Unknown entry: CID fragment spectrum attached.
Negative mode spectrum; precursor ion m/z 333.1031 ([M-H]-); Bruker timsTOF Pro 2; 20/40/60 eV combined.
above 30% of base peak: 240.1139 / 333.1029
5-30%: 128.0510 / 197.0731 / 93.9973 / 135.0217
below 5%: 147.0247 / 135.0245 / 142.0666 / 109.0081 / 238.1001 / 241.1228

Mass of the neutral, [M-H]- basis: 333.1031 + 1.0073 = 334.1104 Da
formula_candidates=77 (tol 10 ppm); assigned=C15H18N4O3S; error=+1.2 ppm; rdbe=9
Product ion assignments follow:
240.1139 C14H14N3O-, loss of CH3NO2S
197.0731 C12H9N2O-, loss of C3H8N2O2S
128.0510 C9H6N-, loss of C6H11N3O3S
93.9973 CH4NO2S-, loss of C14H13N3O
Portions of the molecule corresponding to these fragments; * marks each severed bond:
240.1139 *N1CCN(C(=O)c2nccc3ccccc23)CC1
128.0510 *c1nccc2ccccc12
93.9973 *S(=O)(=O)NC
Structure: C1CN(S(=O)(=O)NC)CCN1C(=O)c1nccc2ccccc12 (C15H18N4O3S).
